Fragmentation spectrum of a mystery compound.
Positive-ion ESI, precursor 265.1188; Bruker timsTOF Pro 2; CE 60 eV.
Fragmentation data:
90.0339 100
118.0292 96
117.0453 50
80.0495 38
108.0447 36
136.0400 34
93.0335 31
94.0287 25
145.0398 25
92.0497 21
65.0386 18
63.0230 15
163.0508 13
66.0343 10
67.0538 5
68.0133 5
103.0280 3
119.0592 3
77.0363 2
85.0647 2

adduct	[M+H]+
formula	C13H16N2O4
name	2-methyl-6-[(3-methyloxolan-3-yl)carbamoyl]pyridine-3-carboxylic acid
smiles	Cc1nc(C(=O)NC2(C)CCOC2)ccc1C(=O)O
